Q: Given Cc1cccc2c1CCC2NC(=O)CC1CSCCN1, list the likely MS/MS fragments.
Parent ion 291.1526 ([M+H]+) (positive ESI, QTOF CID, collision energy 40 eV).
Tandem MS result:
strong (>30%): 131.0862 [C10H11+]
medium (5-30%): 91.0550 [C7H7+] 102.0378 [C4H8NS+] 116.0627 [C9H8+]
weak (<5%): 74.0067 [C2H4NS+] 115.0548 [C9H7+] 129.0705 [C10H9+]
Ion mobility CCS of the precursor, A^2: 178.9
